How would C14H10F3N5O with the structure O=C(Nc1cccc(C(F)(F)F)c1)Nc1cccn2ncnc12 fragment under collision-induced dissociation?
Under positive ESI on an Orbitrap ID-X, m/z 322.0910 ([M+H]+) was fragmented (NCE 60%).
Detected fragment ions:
Masse 162.0524 Int. 8 <C7H7F3N+>
Masse 161.0456 Int. 100 <C7H5N4O+>
Masse 160.0367 Int. 2 <C7H5F3N+>
Masse 142.0460 Int. 3 <C7H6F2N+>
Masse 137.0343 Int. 2
Masse 135.0662 Int. 36 <C6H7N4+>
Masse 134.0346 Int. 6
Masse 133.0506 Int. 5 <C6H5N4+>
Masse 108.0553 Int. 5
Masse 107.0236 Int. 3
Masse 93.0569 Int. 2
Masse 81.0443 Int. 3
